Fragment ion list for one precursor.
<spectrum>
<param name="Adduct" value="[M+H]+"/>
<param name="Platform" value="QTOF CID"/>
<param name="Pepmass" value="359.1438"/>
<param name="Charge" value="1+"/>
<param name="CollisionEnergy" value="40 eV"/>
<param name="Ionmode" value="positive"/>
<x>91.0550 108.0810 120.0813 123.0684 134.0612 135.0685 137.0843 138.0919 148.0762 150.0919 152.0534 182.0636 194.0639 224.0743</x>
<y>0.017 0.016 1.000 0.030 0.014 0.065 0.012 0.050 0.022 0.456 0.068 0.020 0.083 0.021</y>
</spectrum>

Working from [M+H]+: M = 359.1438 - 1.0073 = 358.1365 Da.
The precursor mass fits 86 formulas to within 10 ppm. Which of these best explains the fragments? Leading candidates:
C14H17F3N6O2 0.0 ppm, 100%
C12H22N8OS2 +2.0 ppm, 100%
C19H22N2O3S +3.9 ppm, 100%
Fragment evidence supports C19H22N2O3S and C14H17F3N6O2 equally; accepted formula C19H22N2O3S at +3.9 ppm with RDBE 10.
Identify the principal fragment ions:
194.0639 C10H12NOS+, loss of C9H11NO2
152.0534 C8H10NS+, loss of C11H13NO3
150.0919 C9H12NO+, loss of C10H11NO2S
138.0919 C8H12NO+, loss of C11H11NO2S
135.0685 C8H9NO+, loss of C11H14NO2S
120.0813 C8H10N+, loss of C11H13NO3S
Substructure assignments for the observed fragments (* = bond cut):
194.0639 *CSCC(=O)Nc1ccc(C)cc1
150.0919 *CC(=O)Nc1ccc(C)cc1
138.0919 *Nc1cc(C)ccc1OC
Solution: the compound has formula C19H22N2O3S and SMILES COc1ccc(C)cc1NC(=O)CSCC(=O)Nc1ccc(C)cc1.
